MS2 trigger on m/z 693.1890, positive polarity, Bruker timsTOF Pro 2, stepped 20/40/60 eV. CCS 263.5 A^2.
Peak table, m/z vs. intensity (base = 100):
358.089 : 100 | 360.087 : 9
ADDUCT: [2M+Na]+
NEUTRAL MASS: 335.0991
FORMULA: C17H18FNO3S
PRECURSOR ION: C34H36F2N2NaO6S2+
